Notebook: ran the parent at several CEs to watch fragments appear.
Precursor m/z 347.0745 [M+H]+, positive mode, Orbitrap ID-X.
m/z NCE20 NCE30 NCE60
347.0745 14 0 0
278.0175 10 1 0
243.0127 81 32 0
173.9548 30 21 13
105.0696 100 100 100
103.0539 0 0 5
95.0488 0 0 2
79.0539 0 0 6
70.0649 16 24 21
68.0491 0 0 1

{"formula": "C17H19BrN2O", "smiles": "C1CN(C(C)c2ccccc2)CC1Oc1ccncc1Br"}
